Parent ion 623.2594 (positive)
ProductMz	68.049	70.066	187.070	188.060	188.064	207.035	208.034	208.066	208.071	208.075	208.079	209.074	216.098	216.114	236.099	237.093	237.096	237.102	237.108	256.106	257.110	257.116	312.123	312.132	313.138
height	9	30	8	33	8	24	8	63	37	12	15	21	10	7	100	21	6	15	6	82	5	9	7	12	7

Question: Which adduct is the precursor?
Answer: [2M+H]+
Question: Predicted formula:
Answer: C15H16F3N3O
Question: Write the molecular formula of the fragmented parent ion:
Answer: C30H33F6N6O2+
Question: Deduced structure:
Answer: CCC(=O)N1CCC(Nc2cc(C#N)ccc2C(F)(F)F)C1
Question: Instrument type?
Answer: Bruker timsTOF Pro 2
Question: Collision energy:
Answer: 60 eV
